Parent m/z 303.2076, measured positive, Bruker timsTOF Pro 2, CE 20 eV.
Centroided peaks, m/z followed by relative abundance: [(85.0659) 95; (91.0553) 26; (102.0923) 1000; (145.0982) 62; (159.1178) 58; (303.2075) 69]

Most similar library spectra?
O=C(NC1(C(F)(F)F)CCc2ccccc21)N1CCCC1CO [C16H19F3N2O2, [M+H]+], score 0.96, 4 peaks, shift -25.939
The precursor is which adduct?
[M+H]+
From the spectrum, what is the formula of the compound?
C18H26N2O2
Best-matching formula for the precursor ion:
C18H27N2O2+
Which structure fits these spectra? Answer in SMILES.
O=C(NC1CCOCC1)NC1(Cc2ccccc2)CCCC1
